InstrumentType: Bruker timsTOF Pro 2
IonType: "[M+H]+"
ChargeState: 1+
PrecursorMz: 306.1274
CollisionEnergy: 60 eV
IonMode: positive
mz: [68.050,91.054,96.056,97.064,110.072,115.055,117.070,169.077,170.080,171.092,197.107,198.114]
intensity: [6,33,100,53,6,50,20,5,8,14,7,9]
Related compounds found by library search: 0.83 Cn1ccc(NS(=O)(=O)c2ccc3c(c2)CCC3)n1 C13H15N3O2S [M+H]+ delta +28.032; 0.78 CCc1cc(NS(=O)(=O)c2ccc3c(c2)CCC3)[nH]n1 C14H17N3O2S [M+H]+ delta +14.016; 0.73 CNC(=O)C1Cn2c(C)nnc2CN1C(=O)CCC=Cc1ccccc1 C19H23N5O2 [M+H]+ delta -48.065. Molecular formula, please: C15H19N3O2S. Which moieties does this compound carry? sulfonamide; benzene ring; pyrazole. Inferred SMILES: CCCc1cc(NS(=O)(=O)c2ccc3c(c2)CCC3)n[nH]1.
